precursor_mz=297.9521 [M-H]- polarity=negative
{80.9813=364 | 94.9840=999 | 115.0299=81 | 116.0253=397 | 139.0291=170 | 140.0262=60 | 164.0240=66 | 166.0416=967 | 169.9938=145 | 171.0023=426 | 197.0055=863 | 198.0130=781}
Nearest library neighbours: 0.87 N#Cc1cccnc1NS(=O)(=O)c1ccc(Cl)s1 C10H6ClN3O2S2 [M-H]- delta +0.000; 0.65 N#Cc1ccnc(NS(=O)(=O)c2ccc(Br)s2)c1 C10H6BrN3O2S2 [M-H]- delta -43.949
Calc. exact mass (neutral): 298.9590
Write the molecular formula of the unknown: C10H6ClN3O2S2
Fragment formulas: 116.0253 C6H2N3-; 80.9813 C4HS-
Write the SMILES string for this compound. N#Cc1ccnc(NS(=O)(=O)c2ccc(Cl)s2)c1
Instrument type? Bruker timsTOF Pro 2
Which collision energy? 40 eV
CCS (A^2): 158.3
